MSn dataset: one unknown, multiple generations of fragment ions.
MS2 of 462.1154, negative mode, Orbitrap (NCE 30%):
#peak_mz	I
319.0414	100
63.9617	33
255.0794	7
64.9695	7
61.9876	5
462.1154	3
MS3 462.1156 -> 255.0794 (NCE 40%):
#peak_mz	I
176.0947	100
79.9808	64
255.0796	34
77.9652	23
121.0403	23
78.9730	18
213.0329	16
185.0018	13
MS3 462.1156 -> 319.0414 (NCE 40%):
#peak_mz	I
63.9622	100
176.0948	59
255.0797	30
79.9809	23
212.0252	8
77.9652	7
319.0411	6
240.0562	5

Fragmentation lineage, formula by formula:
C21H24N3O5S2- -(C10H9NO2S)-> C11H15N2O3S-
C21H24N3O5S2- -(C10H9N)-> C11H15N2O5S2-
ADDUCT	[M-H]-
FORMULA	C21H25N3O5S2
SMILES	COc1ccc(N2CCCCS2(=O)=O)cc1S(=O)(=O)NCCc1c[nH]c2ccccc12
